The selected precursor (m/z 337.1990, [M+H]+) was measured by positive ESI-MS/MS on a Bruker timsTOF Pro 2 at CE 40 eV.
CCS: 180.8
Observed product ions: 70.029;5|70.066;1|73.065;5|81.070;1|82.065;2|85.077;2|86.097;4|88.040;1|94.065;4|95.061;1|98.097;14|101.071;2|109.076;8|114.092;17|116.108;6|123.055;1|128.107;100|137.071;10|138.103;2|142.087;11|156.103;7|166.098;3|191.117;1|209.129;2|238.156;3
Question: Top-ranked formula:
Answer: C15H24N6O3
Question: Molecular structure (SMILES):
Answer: CC1(C)CN(C(=O)Cn2cc(CN3CCNC(=O)C3)nn2)CCO1
